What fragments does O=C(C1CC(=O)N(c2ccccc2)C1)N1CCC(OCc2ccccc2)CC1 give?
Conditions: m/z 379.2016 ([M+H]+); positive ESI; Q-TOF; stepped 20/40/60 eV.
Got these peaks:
strong (>30%): 196.113 91.055 379.202 106.066
medium (5-30%): 274.145 184.098 118.066 271.145
CCS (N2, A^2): 186.8
